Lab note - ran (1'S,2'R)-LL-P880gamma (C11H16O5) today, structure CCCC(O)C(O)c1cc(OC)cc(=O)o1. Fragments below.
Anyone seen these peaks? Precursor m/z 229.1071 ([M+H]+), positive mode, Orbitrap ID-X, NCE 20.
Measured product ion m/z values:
71.0491 [15], 85.0648 [4], 111.0442 [4], 125.0234 [100], 139.0392 [9], 141.0548 [36], 153.0548 [3], 155.0341 [5], 157.0498 [18], 193.0863 [6], 211.0970 [28], 229.1076 [7]
